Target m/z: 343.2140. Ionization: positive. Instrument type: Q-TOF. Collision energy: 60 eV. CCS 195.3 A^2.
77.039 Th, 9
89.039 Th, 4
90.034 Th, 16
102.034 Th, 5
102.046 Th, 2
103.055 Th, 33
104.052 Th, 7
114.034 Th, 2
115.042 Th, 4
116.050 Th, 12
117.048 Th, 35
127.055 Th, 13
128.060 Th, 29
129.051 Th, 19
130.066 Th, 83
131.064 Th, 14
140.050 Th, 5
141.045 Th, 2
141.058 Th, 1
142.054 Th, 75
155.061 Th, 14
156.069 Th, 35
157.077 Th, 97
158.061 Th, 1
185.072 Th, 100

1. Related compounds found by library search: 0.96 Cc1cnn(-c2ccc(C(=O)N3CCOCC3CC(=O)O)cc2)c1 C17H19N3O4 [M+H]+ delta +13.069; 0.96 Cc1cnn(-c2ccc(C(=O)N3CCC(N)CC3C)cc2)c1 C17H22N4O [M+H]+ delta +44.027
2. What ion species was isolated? [M+H]+
3. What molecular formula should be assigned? C19H26N4O2
4. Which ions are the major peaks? 185.072 C11H9N2O+; 157.077 C10H9N2+; 156.069 C10H8N2+; 142.054 C9H6N2+; 130.066 C9H8N+
5. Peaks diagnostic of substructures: 77.039 = phenyl
6. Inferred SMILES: Cc1cnn(-c2ccc(C(=O)N3CCN(CC(C)(C)O)CC3)cc2)c1
